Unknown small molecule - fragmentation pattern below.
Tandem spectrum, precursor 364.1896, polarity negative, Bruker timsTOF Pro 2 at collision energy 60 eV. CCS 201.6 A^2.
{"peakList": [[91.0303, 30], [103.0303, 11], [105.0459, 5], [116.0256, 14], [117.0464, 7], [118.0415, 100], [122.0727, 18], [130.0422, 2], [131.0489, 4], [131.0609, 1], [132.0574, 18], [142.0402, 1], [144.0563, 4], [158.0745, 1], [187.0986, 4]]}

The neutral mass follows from [M-H]- as 364.1896 + 1.0073 = 365.1969 Da.
Elemental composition C19H23N7O (+1.3 ppm, RDBE 12), picked from 43 formulas within 10 ppm.
Fragments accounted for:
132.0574 C7H6N3-, loss of C12H16N4O
122.0727 C6H8N3-, loss of C13H14N4O
118.0415 C6H4N3-, loss of C13H18N4O
116.0256 C6H2N3-, loss of C13H20N4O
91.0303 C5H3N2-, loss of C14H19N5O
Pretty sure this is CCn1nc(NC(=O)N2CCN(c3ccc(C#N)cn3)CC2)cc1C1CC1 - formula checks out as C19H23N7O.
